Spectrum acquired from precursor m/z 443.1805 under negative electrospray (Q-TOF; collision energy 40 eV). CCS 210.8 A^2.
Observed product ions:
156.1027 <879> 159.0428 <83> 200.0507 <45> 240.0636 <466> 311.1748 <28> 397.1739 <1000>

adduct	[M+HCOO]-
formula	C20H25F3N2O3
smiles	CCC1(C(=O)NC2CC(=O)N(Cc3ccccc3C(F)(F)F)C2)CCOCC1
